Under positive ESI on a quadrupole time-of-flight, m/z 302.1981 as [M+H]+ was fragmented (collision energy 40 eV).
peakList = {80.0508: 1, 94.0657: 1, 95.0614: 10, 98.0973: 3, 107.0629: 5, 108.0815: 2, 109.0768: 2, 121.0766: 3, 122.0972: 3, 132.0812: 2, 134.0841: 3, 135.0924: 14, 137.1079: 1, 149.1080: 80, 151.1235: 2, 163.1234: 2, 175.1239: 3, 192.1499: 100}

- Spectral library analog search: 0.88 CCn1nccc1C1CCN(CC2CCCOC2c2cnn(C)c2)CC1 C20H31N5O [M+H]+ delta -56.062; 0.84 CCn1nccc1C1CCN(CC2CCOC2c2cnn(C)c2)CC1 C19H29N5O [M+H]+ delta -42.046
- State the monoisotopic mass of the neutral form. 301.1903
- Formulas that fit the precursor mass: C16H23N5O (+1.9 ppm), C10H25F2N5O3 (-5.7 ppm), C11H23F4N5 (+6.2 ppm), C13H27N5OS (-9.3 ppm); 10 CHNOPSFCl formulas within 10 ppm
- Deduce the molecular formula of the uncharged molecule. C16H23N5O
- Major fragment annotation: 192.1499 C11H18N3+; 149.1080 C9H13N2+; 135.0924 C8H11N2+
- Calc. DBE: 8
- Top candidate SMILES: c1(C2CC2)noc(C(C)N2Cc3cn[nH]c3CC(C)(C)C2)n1
- Common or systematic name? 3-cyclopropyl-5-(1-{7,7-dimethyl-1H,4H,5H,6H,7H,8H-pyrazolo[4,3-c]azepin-5-yl}ethyl)-1,2,4-oxadiazole
